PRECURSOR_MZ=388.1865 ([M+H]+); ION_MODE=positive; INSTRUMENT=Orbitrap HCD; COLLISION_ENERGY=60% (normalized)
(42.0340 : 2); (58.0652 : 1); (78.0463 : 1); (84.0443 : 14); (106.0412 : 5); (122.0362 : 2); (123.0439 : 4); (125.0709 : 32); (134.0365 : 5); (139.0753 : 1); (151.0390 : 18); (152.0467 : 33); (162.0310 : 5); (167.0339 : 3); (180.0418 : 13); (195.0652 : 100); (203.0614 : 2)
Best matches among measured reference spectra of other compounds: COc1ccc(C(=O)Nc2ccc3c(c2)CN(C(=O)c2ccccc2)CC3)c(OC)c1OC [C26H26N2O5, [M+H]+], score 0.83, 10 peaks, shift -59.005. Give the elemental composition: C20H25N3O5. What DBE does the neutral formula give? 10. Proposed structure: c1cc(OC)c(OC)c(OC)c1C(=O)N1CCC(Oc2cc(C)nc(C)n2)C1.
